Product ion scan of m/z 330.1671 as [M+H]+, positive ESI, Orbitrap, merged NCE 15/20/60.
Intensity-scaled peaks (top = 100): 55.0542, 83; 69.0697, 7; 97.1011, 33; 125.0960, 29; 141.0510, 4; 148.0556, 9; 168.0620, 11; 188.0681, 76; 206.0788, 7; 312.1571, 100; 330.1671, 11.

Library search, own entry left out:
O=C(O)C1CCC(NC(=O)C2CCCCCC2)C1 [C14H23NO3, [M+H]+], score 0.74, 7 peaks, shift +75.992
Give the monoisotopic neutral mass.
329.1603
Formula:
C17H22F3NO2
Note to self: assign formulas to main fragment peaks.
312.1571 C17H21F3NO+, 206.0788 C9H11F3NO+, 188.0681 C9H9F3N+, 168.0620 C9H8F2N+, 125.0960 C8H13O+, 97.1011 C7H13+, 69.0697 C5H9+, 55.0542 C4H7+
Elucidated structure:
O=C(CC1CCCCC1)NCC(O)c1ccc(C(F)(F)F)cc1
